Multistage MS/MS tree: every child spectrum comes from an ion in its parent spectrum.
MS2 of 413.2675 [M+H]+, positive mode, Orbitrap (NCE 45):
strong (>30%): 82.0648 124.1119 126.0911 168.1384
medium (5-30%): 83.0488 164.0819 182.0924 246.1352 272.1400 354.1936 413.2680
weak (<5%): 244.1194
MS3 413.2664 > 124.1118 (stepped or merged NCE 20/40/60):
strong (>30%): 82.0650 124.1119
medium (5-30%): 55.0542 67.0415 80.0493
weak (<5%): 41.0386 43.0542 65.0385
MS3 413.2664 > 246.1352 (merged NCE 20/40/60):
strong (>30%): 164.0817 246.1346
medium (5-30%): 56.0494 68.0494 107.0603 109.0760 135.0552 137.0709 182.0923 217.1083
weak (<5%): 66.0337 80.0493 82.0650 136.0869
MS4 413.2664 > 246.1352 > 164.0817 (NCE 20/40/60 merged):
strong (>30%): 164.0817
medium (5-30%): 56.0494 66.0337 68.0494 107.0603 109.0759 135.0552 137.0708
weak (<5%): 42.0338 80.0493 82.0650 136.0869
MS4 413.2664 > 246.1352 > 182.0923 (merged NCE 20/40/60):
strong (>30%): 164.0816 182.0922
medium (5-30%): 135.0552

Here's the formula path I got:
C22H33N6O2+ -(C14H19N5O2)-> C8H14N+
C22H33N6O2+ -(C10H17NO)-> C12H16N5O+ -(C4H6N2)-> C8H10N3O+
Formula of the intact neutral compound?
C22H32N6O2
Canonical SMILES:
CC(C)N1CCC(CC(=O)N2CCc3c(c(-c4nc(C5CC5)no4)nn3C)C2)CC1
